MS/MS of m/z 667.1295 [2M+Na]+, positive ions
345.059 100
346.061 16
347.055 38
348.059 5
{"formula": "C13H14ClF3N2O2", "instrument": "Bruker timsTOF Pro 2", "collision_energy": "stepped 20/40/60 eV", "ccs": "251.6"}
